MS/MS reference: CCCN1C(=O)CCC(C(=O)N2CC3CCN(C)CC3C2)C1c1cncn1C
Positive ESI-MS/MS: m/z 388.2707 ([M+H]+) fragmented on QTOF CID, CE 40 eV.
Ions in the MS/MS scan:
strong (>30%): 141.1389 [C8H17N2+] 147.0555 [C8H7N2O+] 161.0714 [C9H9N2O+] 163.0870 [C9H11N2O+] 167.1180 [C9H15N2O+] 189.0663 [C10H9N2O2+] 248.1396 [C13H18N3O2+]
medium (5-30%): 94.0655 [C6H8N+] 108.0810 [C7H10N+] 110.0969 [C7H12N+] 121.0760 [C7H9N2+] 135.0923 [C8H11N2+] 166.0863 [C9H12NO2+] 188.0824 [C10H10N3O+] 191.0819 [C10H11N2O2+] 204.1493 [C12H18N3+] 206.0928 [C10H12N3O2+] 206.1292 [C11H16N3O+] 220.1441 [C12H18N3O+] 329.1973 [C18H25N4O2+]
CCS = 192.8
